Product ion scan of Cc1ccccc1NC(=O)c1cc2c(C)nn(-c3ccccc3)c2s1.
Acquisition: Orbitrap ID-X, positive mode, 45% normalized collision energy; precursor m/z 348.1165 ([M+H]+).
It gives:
strong (>30%): 241.0428 [C13H9N2OS+]
medium (5-30%): 128.0493 172.0213 182.0837 213.0480 [C12H9N2S+] 215.0637 [C12H11N2S+]
weak (<5%): 106.0649 [C7H8N+] 134.0599 [C8H8NO+] 169.0759 200.0401 [C11H8N2S+]
